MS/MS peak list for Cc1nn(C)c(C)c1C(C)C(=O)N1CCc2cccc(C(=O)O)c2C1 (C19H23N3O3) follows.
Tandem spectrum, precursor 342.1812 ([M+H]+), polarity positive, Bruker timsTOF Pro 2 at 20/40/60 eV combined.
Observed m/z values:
342.182 999 C19H24N3O3+
160.077 51 C10H10NO+
137.108 961 C8H13N2+
123.092 27 C7H11N2+
82.066 56 C5H8N+
CCS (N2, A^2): 179.2
